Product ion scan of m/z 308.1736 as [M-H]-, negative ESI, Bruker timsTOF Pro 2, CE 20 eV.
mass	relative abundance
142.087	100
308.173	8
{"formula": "C14H23N5O3", "fragments": "142.087 C7H12NO2-", "smiles": "CCc1nncn1CCNC(=O)N1CCC(C)(C(=O)O)CC1"}
